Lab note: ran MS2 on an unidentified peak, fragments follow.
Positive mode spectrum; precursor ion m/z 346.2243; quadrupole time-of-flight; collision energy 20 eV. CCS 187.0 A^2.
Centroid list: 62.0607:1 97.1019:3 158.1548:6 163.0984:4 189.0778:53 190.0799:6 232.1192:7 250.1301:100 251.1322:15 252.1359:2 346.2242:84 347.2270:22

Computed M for [M+H]+: 346.2243 - 1.0073 = 345.2170
Taking C18H27N5O2 from the 19 candidates at 10 ppm (+1.6 ppm error, RDBE 8).
Fragment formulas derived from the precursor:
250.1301 C11H16N5O2+, loss of C7H12
232.1192 C11H14N5O+, loss of C7H14O
189.0778 C9H9N4O+, loss of C9H19NO
163.0984 C8H11N4+, loss of C10H17NO2
158.1548 C9H20NO+, loss of C9H8N4O
The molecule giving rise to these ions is Cc1nn(C)c2ncc(NC(=O)NCCOC3CCCCC3C)cc12 (C18H27N5O2).
